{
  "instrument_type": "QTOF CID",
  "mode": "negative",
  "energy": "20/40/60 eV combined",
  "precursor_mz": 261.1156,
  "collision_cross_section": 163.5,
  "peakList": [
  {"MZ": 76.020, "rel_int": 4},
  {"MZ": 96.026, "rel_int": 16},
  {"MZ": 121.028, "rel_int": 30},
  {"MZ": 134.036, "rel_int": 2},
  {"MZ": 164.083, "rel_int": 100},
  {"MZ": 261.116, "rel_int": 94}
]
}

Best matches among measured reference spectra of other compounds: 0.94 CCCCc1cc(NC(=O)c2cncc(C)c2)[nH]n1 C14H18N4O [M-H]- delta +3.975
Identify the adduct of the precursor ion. [M-H]-
Neutral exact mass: 262.1230
Formulas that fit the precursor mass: C13H15FN4O (-0.4 ppm), C12H20ClFN2O (-7.4 ppm), C13H20F2OS (+9.9 ppm); 16 CHNOPSFCl formulas within 10 ppm
Candidate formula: C13H15FN4O
Label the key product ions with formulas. 164.083 C8H10N3O-; 121.028 C5H3N3O-; 96.026 C5H3FN-; 76.020 C5H2N-
Total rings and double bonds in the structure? 8
What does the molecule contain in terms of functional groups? amide, pyridine, pyrazole, aryl fluoride
Can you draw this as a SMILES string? CCCCc1cc(NC(=O)c2cncc(F)c2)[nH]n1
Common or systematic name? N-(3-butyl-1H-pyrazol-5-yl)-5-fluoropyridine-3-carboxamide
